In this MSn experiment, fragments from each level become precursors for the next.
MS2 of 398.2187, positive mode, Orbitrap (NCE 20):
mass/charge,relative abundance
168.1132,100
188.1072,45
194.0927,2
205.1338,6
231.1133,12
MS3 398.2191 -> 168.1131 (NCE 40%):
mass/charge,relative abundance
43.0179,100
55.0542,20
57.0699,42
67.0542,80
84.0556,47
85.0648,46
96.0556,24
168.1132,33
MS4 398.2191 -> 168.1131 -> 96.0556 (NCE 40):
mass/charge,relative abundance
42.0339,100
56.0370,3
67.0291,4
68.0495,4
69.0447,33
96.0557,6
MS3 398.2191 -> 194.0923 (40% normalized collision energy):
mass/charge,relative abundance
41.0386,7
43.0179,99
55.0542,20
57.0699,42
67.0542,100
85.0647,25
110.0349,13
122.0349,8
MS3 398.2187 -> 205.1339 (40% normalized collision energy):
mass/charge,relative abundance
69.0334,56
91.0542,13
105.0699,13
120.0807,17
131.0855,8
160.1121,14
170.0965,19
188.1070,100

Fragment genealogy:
C21H28N5O3+ -(C13H14N2O2)-> C8H14N3O+ -(C4H8O)-> C4H6N3+
C21H28N5O3+ -(C12H16N2O)-> C9H12N3O2+
C21H28N5O3+ -(C9H11N3O2)-> C12H17N2O+
- Ion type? [M+H]+
- Empirical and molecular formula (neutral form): C21H27N5O3
- Please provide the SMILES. O=C(Nc1cnn(CC2CCCO2)c1)NC(CN1CCCC1=O)c1ccccc1
